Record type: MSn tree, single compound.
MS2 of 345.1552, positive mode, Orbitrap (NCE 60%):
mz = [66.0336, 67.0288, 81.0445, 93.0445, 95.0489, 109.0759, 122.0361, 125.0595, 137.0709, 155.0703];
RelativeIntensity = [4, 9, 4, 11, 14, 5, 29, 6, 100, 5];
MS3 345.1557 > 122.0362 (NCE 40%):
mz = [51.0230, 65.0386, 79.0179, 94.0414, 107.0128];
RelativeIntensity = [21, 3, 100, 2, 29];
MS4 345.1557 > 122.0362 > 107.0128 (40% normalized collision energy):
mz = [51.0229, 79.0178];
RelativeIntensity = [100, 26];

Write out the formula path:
C17H21N4O4+ -(C10H15N4O2)-> C7H6O2+ -(CH3)-> C6H3O2+
ADDUCT: [M+H]+
FORMULA: C17H20N4O4
SMILES: c1(NC(=O)c2cc(N3CCOCC3)ncn2)cc(OC)cc(OC)c1
